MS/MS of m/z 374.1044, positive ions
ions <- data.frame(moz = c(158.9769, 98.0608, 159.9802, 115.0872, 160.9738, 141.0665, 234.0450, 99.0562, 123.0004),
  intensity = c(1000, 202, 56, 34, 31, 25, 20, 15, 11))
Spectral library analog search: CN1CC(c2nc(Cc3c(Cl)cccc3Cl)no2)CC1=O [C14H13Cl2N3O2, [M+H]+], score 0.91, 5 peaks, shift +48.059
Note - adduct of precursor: [M+H]+
Theoretical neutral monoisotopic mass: 373.0960
Which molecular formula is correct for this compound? C16H21Cl2N3O3
Assigned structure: CN1CC(NC(=O)N(CCCO)Cc2ccc(Cl)c(Cl)c2)CC1=O
Instrument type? Bruker timsTOF Pro 2
Energy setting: 40 eV
Collision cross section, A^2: 185.1
